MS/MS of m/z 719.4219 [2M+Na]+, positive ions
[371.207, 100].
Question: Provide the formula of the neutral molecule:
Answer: C18H28N4O3
Question: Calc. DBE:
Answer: 7
Question: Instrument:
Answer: Bruker timsTOF Pro 2
Question: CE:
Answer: 20 eV
Question: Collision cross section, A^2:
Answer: 276.1
